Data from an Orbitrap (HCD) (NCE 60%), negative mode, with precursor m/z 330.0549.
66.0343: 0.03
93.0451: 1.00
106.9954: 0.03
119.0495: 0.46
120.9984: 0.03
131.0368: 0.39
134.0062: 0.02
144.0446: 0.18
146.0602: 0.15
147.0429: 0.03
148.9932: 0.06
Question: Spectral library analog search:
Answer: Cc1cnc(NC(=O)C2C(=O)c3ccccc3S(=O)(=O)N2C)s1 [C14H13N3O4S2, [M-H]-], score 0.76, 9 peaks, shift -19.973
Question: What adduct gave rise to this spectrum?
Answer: [M-H]-
Question: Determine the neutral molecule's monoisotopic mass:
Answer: 331.0627
Question: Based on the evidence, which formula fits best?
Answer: C15H13N3O4S
Question: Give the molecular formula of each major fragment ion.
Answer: 148.9932 C7H3NOS-; 147.0429 C7H5N3O-; 146.0602 C9H8NO-; 131.0368 C8H5NO-; 120.9984 C6H3NS-; 119.0495 C8H7O-; 93.0451 C5H5N2-
Question: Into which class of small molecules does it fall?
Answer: Organoheterocyclic compounds / Benzothiazines
Question: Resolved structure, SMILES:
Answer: CN1C(C(=O)Nc2ccccn2)=C(O)c2ccccc2S1(=O)=O
Question: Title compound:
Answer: piroxicam
